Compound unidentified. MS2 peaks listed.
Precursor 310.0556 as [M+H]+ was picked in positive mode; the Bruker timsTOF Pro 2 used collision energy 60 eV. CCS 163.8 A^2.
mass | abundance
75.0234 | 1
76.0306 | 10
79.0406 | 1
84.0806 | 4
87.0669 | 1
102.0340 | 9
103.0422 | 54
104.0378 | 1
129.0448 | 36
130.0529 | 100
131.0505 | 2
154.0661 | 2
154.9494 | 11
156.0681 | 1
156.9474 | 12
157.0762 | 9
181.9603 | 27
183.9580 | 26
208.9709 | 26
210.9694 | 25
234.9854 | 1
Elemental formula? C13H16BrN3O. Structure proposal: CNC(=O)C(C)(C)CNc1ccc(Br)cc1C#N.
